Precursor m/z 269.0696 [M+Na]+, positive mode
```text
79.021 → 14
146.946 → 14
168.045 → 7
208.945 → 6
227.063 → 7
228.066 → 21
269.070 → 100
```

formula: C13H11FN2O2
fragments: 228.066 C11H10FN2NaO+
groups: carboxylic acid; benzene ring; pyrazole; aryl fluoride
smiles: O=C(O)c1nn(-c2ccccc2F)c2c1CCC2
instrument: Orbitrap ID-X
collision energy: stepped or merged NCE 20/30/60
